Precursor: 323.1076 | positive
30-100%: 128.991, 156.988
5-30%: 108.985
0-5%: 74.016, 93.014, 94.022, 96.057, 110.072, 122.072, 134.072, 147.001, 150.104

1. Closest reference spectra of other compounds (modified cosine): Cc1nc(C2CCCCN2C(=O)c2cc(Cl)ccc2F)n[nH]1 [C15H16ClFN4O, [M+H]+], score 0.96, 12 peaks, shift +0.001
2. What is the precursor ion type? [M+H]+
3. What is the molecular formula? C15H16ClFN4O
4. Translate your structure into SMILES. Cc1nc(C2CCCCN2C(=O)c2cccc(Cl)c2F)n[nH]1
5. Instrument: Bruker timsTOF Pro 2
6. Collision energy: 60 eV
7. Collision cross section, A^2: 173.9
